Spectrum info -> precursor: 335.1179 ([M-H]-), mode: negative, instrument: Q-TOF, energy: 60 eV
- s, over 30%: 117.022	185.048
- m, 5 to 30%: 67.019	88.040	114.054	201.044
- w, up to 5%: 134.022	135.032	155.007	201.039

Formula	C17H21ClN2O3
Fragments	88.040 C3H6NO2-, 67.019 C4H3O-
Smiles	COCC(=O)NC1CN(C(=O)C2(Cc3ccccc3Cl)CC2)C1
Name	N-(1-{1-[(2-chlorophenyl)methyl]cyclopropanecarbonyl}azetidin-3-yl)-2-methoxyacetamide
